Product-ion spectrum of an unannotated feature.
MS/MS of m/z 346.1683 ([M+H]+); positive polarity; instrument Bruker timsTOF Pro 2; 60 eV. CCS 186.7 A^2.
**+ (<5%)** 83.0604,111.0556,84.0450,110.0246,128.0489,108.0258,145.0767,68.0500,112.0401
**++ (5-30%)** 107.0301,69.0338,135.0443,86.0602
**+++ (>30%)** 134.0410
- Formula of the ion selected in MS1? C17H21FN5O2+
- Precursor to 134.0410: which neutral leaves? C9H16N4O2
- Based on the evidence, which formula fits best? C17H20FN5O2
- Note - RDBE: 10
- Structure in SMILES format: CC(C)c1noc(CCCNC(=O)NCc2ccc(C#N)cc2F)n1
